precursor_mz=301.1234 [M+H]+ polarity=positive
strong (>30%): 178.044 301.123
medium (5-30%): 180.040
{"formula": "C14H16N6S", "fragments": "178.044 C8H8N3S+", "rdbe": "10", "groups": "pyrazole, thiazole, pyrimidine", "smiles": "CCc1cc(NCc2csc(-c3ccn(C)n3)n2)ncn1", "name": "6-ethyl-N-{[2-(1-methyl-1H-pyrazol-3-yl)-1,3-thiazol-4-yl]methyl}pyrimidin-4-amine", "instrument": "Bruker timsTOF Pro 2", "collision_energy": "20 eV", "ccs": "177.2"}
